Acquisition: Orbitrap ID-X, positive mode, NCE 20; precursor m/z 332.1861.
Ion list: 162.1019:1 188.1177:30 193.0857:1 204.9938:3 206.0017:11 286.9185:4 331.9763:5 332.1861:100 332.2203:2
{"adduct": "[M+H]+", "neutral_mass": "331.1797", "candidate_formulas": "C11H27ClFN5O3 (+0.5 ppm), C16H26FNO5 (-2.0 ppm), C17H27F2NOS (+2.1 ppm), C20H21N5 (-2.6 ppm), C13H26N5O3P (+4.5 ppm); 14 CHNOPSFCl formulas within 5 ppm", "formula": "C20H21N5", "rdbe": "13", "smiles": "c1ccc2c(N3CCN(c4ccc(C5CC5)nn4)CC3)ccnc2c1"}
